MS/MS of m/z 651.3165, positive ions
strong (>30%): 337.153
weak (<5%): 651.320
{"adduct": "[2M+Na]+", "formula": "C18H22N2O3", "rdbe": "9", "instrument": "Bruker timsTOF Pro 2", "collision_energy": "stepped 20/40/60 eV", "ccs": "245.9"}
